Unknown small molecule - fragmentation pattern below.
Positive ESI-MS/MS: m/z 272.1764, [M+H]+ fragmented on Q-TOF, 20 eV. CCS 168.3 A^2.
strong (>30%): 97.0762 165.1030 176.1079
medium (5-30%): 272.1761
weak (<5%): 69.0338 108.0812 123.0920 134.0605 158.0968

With [M+H]+ as the ion type, we get M = 272.1764 - 1.0073 = 271.1691.
9 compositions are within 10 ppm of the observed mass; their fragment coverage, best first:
C16H21N3O +2.4 ppm, 100%
C8H23ClFN7 +1.4 ppm, 79%
C13H22FN3O2 -1.8 ppm, 60%
C13H25N3OS -10.0 ppm, 60%
C9H18FN9 +8.1 ppm, 20%
Fragment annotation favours C16H21N3O, with a +2.4 ppm error and RDBE of 8.
Assigned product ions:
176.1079 C11H14NO+, loss of C5H8N2
165.1030 C9H13N2O+, loss of C7H9N
134.0605 C8H8NO+, loss of C8H14N2
108.0812 C7H10N+, loss of C9H12N2O
97.0762 C5H9N2+, loss of C11H13NO
Parts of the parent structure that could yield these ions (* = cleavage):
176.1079 *C(C)CC(=O)Nc1ccc(C)cc1
165.1030 *C(=O)CC(C)n1nc(C)cc1C
134.0605 *C(=O)Nc1ccc(C)cc1
108.0812 *Nc1ccc(C)cc1
The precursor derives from 3-(3,5-dimethyl-1H-pyrazol-1-yl)-N-(4-methylphenyl)butanamide (C16H21N3O), SMILES Cc1ccc(NC(=O)CC(C)n2nc(C)cc2C)cc1.
